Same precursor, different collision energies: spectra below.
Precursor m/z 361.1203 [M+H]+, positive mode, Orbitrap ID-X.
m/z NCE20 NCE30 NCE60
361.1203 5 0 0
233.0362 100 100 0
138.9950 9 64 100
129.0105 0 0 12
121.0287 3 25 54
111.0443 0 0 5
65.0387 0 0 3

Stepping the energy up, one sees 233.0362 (C13H10ClO2+) lose its lead to 138.9950 (C7H4ClO+).
Assigned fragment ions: 233.0362 C13H10ClO2+; 138.9950 C7H4ClO+; 121.0287 C7H5O2+
What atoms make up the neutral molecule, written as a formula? C20H21ClO4
Likely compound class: Benzenoids > Benzene and substituted derivatives > Benzophenones
Enter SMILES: CC(C)OC(=O)C(C)(C)Oc1ccc(C(=O)c2ccc(Cl)cc2)cc1
Identify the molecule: fenofibrate
